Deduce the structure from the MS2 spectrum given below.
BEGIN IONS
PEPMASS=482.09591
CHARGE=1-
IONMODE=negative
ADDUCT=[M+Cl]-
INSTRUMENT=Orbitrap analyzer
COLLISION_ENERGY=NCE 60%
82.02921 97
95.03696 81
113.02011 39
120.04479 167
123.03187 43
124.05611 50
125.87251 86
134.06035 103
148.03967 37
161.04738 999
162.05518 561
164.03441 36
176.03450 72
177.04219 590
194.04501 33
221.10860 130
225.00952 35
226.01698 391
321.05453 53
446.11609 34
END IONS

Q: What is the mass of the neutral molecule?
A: 447.1264
Q: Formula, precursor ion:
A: C21H22ClFN3O5S-
Q: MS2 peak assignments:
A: 321.05453 C14H13N2O5S-; 148.03967 C8H6NO2-; 124.05611 C7H7FN-; 120.04479 C7H6NO-; 82.02921 C4H4NO-
Q: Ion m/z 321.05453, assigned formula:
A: C14H13N2O5S-
Q: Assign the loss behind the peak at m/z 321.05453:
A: C7H9ClFN
Q: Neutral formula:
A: C21H22FN3O5S
Q: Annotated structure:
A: c1c(C)c(S(=O)(=O)N2CCCC2C(=O)Nc2ccc(C)c(F)c2)cc2c1NC(=O)CO2
